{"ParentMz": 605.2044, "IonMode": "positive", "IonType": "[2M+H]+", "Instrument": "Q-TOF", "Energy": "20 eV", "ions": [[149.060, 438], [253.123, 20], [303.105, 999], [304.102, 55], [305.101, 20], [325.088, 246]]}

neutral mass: 302.0977
formula: C17H18O3S
precursor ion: C34H37O6S2+
fragments: 303.105 C17H19O3S+, 149.060 C9H9O2+
rdbe: 9
smiles: Cc1ccccc1CS(=O)Cc1cccc2c1OCCO2
name: 5-{[(2-methylphenyl)methanesulfinyl]methyl}-2,3-dihydro-1,4-benzodioxine
